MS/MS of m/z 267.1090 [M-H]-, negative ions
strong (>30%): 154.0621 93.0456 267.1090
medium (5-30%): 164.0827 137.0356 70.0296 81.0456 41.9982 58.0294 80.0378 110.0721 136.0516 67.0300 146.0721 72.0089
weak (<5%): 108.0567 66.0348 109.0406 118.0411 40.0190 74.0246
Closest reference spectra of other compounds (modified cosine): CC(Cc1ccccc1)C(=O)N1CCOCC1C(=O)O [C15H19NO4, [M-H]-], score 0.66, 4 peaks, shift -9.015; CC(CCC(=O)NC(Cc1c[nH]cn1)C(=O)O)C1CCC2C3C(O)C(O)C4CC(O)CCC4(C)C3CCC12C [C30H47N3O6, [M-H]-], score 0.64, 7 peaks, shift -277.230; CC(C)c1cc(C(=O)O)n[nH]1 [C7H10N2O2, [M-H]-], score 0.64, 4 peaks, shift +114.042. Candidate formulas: C10H20O8 (+1.7 ppm), C11H16N4O4 (-3.3 ppm), C10H19F2N2O2P (+3.9 ppm); 8 CHNOPSFCl formulas within 5 ppm. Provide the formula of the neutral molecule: C11H16N4O4. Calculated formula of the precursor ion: C11H15N4O4-. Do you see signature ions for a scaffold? 41.9982 = cyanate. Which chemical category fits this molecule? Peptidomimetics / Hybrid peptides. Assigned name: Acetylcarnosine. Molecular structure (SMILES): CC(=O)NCCC(=O)NC(Cc1cnc[nH]1)C(=O)O. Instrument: Orbitrap ID-X, MSn scans merged into one pseudo-MS2. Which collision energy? merged NCE 20/30/40/60.
